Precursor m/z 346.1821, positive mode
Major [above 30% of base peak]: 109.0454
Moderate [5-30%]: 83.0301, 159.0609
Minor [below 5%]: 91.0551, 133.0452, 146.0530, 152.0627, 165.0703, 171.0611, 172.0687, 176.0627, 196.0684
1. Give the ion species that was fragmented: [M+H]+
2. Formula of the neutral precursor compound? C20H24FNO3
3. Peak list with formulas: 196.0684 C14H9F+, 165.0703 C13H9+, 109.0454 C7H6F+
4. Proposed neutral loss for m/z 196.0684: C6H16NO3
5. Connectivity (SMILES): OC1(CNCc2cccc(OCc3ccccc3F)c2)CCOCC1
6. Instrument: Bruker timsTOF Pro 2
7. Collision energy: 60 eV
8. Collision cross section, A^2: 183.9
